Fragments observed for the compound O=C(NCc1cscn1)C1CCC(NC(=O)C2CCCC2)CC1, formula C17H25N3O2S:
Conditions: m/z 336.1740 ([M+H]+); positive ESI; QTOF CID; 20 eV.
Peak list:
strong (>30%): 336.1743 222.1062 126.0919
medium (5-30%): 318.1638 240.1174 223.0901 222.1494 115.0330
weak (<5%): 98.0068
